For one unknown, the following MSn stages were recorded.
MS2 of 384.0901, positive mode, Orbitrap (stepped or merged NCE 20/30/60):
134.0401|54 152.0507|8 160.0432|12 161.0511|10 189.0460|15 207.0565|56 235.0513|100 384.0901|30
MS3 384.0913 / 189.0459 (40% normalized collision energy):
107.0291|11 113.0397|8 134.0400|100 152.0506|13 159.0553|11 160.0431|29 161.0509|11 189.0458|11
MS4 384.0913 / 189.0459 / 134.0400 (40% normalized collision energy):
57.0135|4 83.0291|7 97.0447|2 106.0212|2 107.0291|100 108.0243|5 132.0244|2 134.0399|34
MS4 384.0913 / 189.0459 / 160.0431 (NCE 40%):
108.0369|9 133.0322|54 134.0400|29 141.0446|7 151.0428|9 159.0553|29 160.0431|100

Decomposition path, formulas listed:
C20H16ClFN3O2+, minus C10H10ClNO gives C10H6FN2O+, minus C2HNO gives C8H5FN+
C20H16ClFN3O2+, minus C10H10ClNO gives C10H6FN2O+, minus CHO gives C9H5FN2+
- Which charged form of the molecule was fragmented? [M+H]+
- Assigned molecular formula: C20H15ClFN3O2
- Structure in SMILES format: O=C(c1nn(-c2ccc(F)cc2)ccc1=O)N1CCCc2cc(Cl)ccc21
